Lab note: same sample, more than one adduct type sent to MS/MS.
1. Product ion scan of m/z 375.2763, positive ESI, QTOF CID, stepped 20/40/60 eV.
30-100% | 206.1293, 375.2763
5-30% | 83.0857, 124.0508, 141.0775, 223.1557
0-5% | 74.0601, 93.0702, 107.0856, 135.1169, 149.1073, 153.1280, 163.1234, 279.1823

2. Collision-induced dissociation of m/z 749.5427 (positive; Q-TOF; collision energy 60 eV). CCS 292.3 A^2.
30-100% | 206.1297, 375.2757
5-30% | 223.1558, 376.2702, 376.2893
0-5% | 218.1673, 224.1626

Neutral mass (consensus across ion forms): 374.2690 from 375.2763 as [M+H]+, 374.2677 from 749.5427 as [2M+H]+
Formula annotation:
C21H34N4O2
Assign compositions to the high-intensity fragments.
from the [2M+H]+ precursor, 375.2757 C21H35N4O2+, 223.1558 C11H19N4O+, 206.1297 C11H16N3O+
Which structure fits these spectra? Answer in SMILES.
Cn1cc(NC(=O)NC2CCOC3(CCCCC3)C2)c(C2CCCCC2)n1
What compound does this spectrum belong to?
3-(3-cyclohexyl-1-methyl-1H-pyrazol-4-yl)-1-{1-oxaspiro[5.5]undecan-4-yl}urea
